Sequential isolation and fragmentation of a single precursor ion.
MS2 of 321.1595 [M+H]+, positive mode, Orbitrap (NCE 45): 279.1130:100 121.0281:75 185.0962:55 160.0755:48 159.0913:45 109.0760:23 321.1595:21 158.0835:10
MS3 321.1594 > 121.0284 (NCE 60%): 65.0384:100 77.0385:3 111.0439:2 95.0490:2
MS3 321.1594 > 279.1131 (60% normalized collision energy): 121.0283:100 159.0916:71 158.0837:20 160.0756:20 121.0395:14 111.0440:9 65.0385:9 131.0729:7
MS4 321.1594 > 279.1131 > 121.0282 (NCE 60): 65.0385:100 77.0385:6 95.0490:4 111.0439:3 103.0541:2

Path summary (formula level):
C20H21N2O2+ -(C13H16N2)-> C7H5O2+
C20H21N2O2+ -(C3H6)-> C17H15N2O2+ -(C10H10N2)-> C7H5O2+
Anyone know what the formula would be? C20H20N2O2
Enter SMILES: Cc1ccc2c(NC(=O)c3ccc(OC(C)C)cc3)cccc2n1
What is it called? 4-isopropoxy-N-(2-methylquinolin-5-yl)benzamide
